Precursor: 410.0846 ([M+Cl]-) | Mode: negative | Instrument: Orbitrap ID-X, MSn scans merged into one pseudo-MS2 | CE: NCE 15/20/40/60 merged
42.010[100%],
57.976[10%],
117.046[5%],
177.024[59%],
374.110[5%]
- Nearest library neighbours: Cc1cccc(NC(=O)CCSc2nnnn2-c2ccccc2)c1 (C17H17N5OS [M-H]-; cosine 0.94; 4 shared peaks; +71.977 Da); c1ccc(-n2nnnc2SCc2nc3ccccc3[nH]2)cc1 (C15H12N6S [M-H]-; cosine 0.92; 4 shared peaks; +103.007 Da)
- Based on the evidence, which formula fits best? C20H17N5OS
- Note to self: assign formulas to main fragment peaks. 374.110 C20H16N5OS-, 177.024 C7H5N4S-
- Sum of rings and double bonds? 15
- Annotated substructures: amide; thioether; benzene ring
- Deduced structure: O=C(CCSc1nnnn1-c1ccccc1)Nc1cccc2ccccc12
- Name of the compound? N-(naphthalen-1-yl)-3-[(1-phenyl-1H-tetrazol-5-yl)sulfanyl]propanamide
